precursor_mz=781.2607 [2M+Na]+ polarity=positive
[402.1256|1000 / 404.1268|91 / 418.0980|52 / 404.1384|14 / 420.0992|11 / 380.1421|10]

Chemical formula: C21H21N3O2S. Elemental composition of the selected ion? C42H42N6NaO4S2+. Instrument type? Bruker timsTOF Pro 2. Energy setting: 40 eV. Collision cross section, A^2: 284.0.
